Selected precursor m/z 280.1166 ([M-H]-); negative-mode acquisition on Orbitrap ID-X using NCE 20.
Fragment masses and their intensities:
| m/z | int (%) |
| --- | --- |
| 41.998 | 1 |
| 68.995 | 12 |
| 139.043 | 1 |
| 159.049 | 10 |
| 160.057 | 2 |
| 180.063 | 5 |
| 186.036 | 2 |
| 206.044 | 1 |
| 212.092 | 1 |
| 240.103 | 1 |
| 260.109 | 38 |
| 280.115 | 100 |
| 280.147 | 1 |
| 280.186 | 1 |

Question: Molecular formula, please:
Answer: C12H18F3NO3
Question: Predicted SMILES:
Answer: CC(C)(C)OC(=O)N1CCC(C(=O)C(F)(F)F)CC1
